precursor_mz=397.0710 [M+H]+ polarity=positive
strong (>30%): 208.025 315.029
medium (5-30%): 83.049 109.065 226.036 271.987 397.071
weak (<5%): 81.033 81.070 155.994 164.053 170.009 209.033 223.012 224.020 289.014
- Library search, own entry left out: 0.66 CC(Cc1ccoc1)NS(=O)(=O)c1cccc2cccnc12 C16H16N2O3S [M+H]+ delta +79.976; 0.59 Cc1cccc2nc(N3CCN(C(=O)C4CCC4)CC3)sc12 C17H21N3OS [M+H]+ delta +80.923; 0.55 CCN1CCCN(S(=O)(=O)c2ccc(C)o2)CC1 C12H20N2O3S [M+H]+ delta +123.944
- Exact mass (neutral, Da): 396.0636
- Proposed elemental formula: C17H20N2O3S3
- Substructure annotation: sulfonamide; furan; thiophene; thiazole
- Molecular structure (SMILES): Cc1nc(-c2cc(S(=O)(=O)NC(C)Cc3ccco3)c(C)s2)sc1C
- Which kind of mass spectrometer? Orbitrap ID-X
- Which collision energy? NCE 30
